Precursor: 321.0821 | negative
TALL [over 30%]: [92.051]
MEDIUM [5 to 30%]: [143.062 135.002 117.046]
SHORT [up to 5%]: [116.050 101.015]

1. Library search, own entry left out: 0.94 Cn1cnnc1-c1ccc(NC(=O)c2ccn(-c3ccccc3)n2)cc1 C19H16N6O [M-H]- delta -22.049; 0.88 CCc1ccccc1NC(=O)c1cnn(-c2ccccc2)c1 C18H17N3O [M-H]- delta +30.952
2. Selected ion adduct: [M-H]-
3. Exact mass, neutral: 322.0888
4. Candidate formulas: C12H17F2N2O4P (-0.1 ppm), C17H14N4OS (+1.7 ppm), C9H21ClF2N4S2 (+9.2 ppm); 73 CHNOPSFCl formulas within 10 ppm
5. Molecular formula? C17H14N4OS
6. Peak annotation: 143.062 C9H7N2-, 135.002 C6H3N2S-
7. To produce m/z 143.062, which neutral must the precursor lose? C8H6N2OS
8. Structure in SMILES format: CCc1cc(C#N)c(NC(=O)c2ccn(-c3ccccc3)n2)s1
9. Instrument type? Bruker timsTOF Pro 2
10. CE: 60 eV
11. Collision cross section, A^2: 183.6
